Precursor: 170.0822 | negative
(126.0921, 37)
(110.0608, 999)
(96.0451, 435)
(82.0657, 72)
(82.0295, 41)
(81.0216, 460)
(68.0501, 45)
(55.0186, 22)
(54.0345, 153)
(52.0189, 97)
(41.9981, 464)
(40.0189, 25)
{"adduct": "[M-H]-", "candidate_formulas": "C8H13NO3 (-0.4 ppm)", "formula": "C8H13NO3", "fragments": "110.0608 C6H8NO-, 96.0451 C5H6NO-, 81.0216 C4H3NO-, 54.0345 C3H4N-, 41.9981 CNO-", "neutral_losses": "C2H4O2 (acetic acid) to 110.0608", "smiles": "CC1(CCC(=O)O)CCC(=O)N1", "instrument": "Orbitrap ID-X", "collision_energy": "NCE 60"}
